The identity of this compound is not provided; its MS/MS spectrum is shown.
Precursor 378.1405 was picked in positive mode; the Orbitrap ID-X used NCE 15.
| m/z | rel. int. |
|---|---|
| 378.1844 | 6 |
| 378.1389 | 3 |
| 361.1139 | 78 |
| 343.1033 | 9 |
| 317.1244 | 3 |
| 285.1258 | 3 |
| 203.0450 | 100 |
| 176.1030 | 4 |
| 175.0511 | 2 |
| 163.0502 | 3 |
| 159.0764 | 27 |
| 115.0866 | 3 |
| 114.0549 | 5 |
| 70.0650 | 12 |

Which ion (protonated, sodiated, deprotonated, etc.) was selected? [M+H]+
MONOISOTOPIC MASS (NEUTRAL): 377.1335
Parent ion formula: C16H20N5O6+
Major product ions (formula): 361.1139 C16H17N4O6+, 203.0450 C10H7N2O3+, 159.0764 C6H11N2O3+
Composition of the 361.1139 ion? C16H17N4O6+
Observed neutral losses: H3N (ammonia) to 361.1139
Predicted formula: C16H19N5O6
Index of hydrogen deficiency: 10
What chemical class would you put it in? Organic acids and derivatives / Carboxylic acids and derivatives
Present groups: carboxylic acid, amide, urea, benzene ring, pyrimidine
Proposed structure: NC(=O)NCCCC(NC(=O)Cn1c(=O)[nH]c2ccccc2c1=O)C(=O)O
